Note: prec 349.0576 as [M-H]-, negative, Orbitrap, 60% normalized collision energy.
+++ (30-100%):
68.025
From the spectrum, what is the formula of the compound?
C15H12F2N4O2S
Parent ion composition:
C15H11F2N4O2S-
Major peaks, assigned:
68.025 C2H2N3-
Translate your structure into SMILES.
O=S(=O)(Nc1ccc(Cn2cncn2)cc1)c1cc(F)cc(F)c1
Can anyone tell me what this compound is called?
3,5-DIFLUORO-N-{4-[(1H-1,2,4-TRIAZOL-1-YL)METHYL]PHENYL}BENZENE-1-SULFONAMIDE
